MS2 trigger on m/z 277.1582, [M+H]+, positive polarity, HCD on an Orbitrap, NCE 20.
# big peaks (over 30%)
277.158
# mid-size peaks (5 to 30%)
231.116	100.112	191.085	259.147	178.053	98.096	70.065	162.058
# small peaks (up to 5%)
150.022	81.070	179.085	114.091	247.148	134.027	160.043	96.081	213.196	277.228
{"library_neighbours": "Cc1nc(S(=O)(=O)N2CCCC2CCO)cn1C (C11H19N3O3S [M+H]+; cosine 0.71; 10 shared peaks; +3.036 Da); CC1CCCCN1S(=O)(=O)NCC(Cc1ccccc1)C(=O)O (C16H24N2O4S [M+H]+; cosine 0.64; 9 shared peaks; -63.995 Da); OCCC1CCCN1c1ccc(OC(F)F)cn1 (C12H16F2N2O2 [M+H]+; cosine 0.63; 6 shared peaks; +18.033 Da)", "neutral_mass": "276.1508", "formula": "C12H24N2O3S", "fragments": "231.116 C10H19N2O2S+; 191.085 C7H15N2O2S+; 100.112 C6H14N+", "diagnostic_ions": "70.065 = pyrrolinium (proline/pyrrolidine immonium)", "smiles": "O=S(=O)(N1CCCCCC1)N1CCCC1CCO"}
